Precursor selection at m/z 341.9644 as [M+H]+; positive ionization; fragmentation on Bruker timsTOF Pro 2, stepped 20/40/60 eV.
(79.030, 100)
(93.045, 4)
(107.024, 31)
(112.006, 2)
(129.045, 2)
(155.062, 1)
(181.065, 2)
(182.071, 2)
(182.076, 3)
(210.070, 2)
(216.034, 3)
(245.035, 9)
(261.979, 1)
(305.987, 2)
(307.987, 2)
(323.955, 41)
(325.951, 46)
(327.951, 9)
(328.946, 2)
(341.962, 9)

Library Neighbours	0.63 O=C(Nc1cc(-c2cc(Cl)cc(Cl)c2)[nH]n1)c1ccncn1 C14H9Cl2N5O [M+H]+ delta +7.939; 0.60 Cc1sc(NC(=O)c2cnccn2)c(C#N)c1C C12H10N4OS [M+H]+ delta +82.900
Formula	C12H9BrClN3O2
Fragments	323.955 C12H8BrClN3O+; 245.035 C12H8ClN3O+; 107.024 C5H3N2O+; 79.030 C4H3N2+
Smiles	COc1c(Br)cc(Cl)cc1NC(=O)c1cnccn1
Name	N-(3-bromo-5-chloro-2-methoxyphenyl)pyrazine-2-carboxamide
